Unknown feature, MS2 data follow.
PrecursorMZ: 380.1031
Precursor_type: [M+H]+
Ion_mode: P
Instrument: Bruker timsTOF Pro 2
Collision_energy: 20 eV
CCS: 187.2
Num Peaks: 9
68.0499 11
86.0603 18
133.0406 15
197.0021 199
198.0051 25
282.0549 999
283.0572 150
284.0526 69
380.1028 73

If [M+H]+ is correct, the neutral compound is 380.1031 - 1.0073 = 379.0958 Da.
The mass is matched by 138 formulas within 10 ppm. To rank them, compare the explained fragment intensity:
C15H14F5N3O3 +0.8 ppm, 100%
C13H11F2N9O3 +1.4 ppm, 100%
C15H17N5O5S +2.1 ppm, 100%
Although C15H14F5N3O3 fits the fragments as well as C15H17N5O5S does, the formula is C15H17N5O5S (+2.1 ppm, RDBE 10).
Consistent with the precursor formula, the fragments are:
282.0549 C11H12N3O4S+, loss of C4H6N2O
197.0021 C7H5N2O3S+, loss of C8H13N3O2
Each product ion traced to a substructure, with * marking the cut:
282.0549 *C1CC(O)CN1S(=O)(=O)c1ccc2[nH]c(=O)[nH]c2c1
197.0021 *S(=O)(=O)c1ccc2[nH]c(=O)[nH]c2c1
These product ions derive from CCc1noc(C2CC(O)CN2S(=O)(=O)c2ccc3[nH]c(=O)[nH]c3c2)n1, molecular formula C15H17N5O5S.
